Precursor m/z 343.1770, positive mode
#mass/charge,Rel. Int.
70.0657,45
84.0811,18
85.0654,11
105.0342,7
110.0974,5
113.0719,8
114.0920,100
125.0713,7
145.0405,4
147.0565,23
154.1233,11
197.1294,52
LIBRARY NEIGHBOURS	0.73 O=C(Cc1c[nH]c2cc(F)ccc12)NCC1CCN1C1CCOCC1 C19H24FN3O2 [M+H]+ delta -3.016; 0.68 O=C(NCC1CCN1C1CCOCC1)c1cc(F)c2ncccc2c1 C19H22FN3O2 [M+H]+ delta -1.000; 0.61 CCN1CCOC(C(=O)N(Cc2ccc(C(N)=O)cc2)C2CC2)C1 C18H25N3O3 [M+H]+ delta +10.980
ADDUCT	[M+H]+
NEUTRAL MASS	342.1692
FORMULA	C18H22N4O3
NAME	N-{[1-(oxan-4-yl)azetidin-2-yl]methyl}-5-phenyl-1,3,4-oxadiazole-2-carboxamide
SMILES	O=C(NCC1CCN1C1CCOCC1)c1nnc(-c2ccccc2)o1
INSTRUMENT	Bruker timsTOF Pro 2
COLLISION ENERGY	40 eV
CCS	188.6
